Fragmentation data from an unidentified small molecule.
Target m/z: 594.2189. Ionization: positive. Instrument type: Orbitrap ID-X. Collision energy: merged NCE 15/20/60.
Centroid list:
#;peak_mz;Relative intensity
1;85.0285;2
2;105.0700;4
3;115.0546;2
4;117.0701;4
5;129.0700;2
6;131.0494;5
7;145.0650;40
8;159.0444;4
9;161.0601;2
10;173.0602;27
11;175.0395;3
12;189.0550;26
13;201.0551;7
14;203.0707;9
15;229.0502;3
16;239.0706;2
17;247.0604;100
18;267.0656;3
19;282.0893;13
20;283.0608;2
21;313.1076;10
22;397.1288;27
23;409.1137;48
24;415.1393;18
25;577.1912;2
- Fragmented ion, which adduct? [M+NH4]+
- Which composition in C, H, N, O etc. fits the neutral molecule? C28H32O13
- Give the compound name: (-)-beta-Peltatin-5-o-beta-D-glucopyranoside
- Propose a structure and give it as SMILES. COc1cc(C2c3cc4c(c(OC5OC(CO)C(O)C(O)C5O)c3CC3COC(=O)C32)OCO4)cc(OC)c1OC
- Organism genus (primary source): Podophyllum
